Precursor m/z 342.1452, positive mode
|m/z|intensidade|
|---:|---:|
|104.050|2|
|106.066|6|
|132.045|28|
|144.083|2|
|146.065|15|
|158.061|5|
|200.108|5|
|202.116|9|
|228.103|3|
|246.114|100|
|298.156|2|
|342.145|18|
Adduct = [M+H]+
Candidate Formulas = C18H19N3O4 (+1.1 ppm), C16H16FN7O (-6.2 ppm), C8H20ClF4N7O (+7.4 ppm), C15H23N3O4S (-8.8 ppm); 56 CHNOPSFCl formulas within 10 ppm
Formula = C18H19N3O4
Fragments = 246.114 C14H16NO3+, 228.103 C14H14NO2+, 200.108 C13H14NO+, 158.061 C10H8NO+, 132.045 C8H6NO+, 106.066 C7H8N+
Smiles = CC1(C)CC1(C(=O)O)C(=O)Nc1cccc(Cn2cccnc2=O)c1
Instrument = Bruker timsTOF Pro 2
Collision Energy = 20/40/60 eV combined
Ccs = 189.6
